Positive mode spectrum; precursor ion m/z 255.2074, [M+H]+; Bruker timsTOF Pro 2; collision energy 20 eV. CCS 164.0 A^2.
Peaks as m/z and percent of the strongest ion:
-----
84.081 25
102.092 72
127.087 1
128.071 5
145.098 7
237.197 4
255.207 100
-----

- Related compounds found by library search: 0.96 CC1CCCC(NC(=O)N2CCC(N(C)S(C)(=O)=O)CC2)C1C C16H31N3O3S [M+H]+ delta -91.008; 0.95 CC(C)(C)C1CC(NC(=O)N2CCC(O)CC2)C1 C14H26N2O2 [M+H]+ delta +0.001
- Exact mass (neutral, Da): 254.1994
- Top-ranked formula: C14H26N2O2
- Please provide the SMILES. CC1CCCC(NC(=O)N2CCCC(O)C2)CC1
